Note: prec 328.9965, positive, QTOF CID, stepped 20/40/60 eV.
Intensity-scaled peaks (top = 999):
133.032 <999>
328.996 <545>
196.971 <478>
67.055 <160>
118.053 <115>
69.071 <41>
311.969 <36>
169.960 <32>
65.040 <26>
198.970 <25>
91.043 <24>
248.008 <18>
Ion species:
[M+H]+
Predicted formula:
C12H13BrN2O2S
Propose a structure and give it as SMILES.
O=S1(=O)CCCC(Nc2ccc(Br)cc2C#N)C1
